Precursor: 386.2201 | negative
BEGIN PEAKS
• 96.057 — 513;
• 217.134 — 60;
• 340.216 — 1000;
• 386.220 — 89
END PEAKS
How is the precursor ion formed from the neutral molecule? [M+HCOO]-
Determine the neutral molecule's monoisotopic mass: 341.2216
What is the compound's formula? C19H27N5O
Formula, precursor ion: C20H28N5O3-
What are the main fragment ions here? 340.216 C19H26N5O-; 217.134 C13H17N2O-; 96.057 C4H6N3-
What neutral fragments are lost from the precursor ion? CH2O2 (formic acid from the adduct) to 340.216
What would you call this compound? 3-[2-(3-ethyl-4H-1,2,4-triazol-4-yl)ethyl]-1-[1-(5,6,7,8-tetrahydronaphthalen-2-yl)ethyl]urea
Write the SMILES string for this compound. c1nnc(CC)n1CCNC(=O)NC(C)c1ccc2c(c1)CCCC2
Instrument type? Bruker timsTOF Pro 2
CE: 20 eV
Collision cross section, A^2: 201.8
